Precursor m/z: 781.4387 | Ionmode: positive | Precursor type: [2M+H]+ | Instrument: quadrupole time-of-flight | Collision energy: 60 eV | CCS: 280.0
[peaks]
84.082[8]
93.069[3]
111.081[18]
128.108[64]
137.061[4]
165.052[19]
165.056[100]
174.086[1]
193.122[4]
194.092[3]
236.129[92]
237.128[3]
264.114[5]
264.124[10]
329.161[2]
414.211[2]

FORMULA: C21H30N2O5
GROUPS: amide, methoxy, benzene ring
SMILES: COc1cc(OC)cc(C(=O)NC(C(=O)NC2CC3OCCCC23)C(C)C)c1
